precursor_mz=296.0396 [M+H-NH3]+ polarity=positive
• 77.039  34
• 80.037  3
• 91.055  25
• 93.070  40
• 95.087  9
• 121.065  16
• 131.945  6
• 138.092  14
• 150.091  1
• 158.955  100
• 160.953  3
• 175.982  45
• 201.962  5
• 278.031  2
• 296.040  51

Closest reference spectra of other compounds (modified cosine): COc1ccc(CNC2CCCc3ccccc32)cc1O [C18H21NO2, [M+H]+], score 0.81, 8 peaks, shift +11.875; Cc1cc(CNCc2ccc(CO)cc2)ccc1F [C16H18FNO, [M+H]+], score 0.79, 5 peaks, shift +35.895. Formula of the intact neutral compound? C12H17BrN4O. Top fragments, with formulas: 175.982 C4H7BrN3+, 158.955 C4H4BrN2+, 93.070 C7H9+. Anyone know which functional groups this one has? amide; primary amine; pyrazole; aryl bromide. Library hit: 6-amino-N-[(4-bromo-1H-pyrazol-5-yl)methyl]bicyclo[3.2.0]heptane-3-carboxamide. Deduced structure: NC1CC2CC(C(=O)NCc3[nH]ncc3Br)CC12. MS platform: Bruker timsTOF Pro 2. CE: stepped 20/40/60 eV. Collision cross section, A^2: 158.1.
